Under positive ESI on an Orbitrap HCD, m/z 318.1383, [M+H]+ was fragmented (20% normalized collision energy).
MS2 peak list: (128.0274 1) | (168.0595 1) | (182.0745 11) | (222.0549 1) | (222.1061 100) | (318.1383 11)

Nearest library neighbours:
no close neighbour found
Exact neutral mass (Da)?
317.1310
Identify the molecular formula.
C15H19N5OS
Formula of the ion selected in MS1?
C15H20N5OS+
Which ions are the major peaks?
222.1061 C11H16N3S+, 182.0745 C8H12N3S+
Proposed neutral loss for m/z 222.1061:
C4H4N2O
Structure, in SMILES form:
c1cnc(OCC2CCCN(c3nnc(C4CC4)s3)C2)nc1
